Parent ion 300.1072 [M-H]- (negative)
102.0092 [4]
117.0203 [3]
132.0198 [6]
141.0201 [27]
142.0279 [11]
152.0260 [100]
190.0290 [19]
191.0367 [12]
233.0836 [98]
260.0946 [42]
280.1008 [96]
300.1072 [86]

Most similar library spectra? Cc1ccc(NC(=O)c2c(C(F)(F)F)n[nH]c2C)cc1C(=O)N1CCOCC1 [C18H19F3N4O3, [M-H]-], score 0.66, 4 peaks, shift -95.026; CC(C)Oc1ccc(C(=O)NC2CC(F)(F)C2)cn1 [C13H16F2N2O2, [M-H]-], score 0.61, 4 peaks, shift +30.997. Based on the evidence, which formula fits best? C12H14F3N5O. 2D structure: Cc1[nH]nc(C(F)(F)F)c1C(=O)Nc1cnn(C(C)C)c1. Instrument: Orbitrap ID-X. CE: NCE 20/30/60 merged.
